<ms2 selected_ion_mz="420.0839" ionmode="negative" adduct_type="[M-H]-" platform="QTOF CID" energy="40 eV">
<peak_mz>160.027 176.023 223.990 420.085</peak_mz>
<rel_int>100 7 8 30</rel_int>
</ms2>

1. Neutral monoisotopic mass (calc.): 421.0908
2. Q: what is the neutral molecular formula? C19H17F2N3O4S
3. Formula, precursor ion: C19H16F2N3O4S-
4. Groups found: sulfonamide, benzene ring, piperidine, pyrimidine, aryl fluoride
5. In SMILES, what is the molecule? O=c1[nH]c(=O)c2cc(S(=O)(=O)N3CCCCC3c3ccc(F)cc3F)ccc2[nH]1
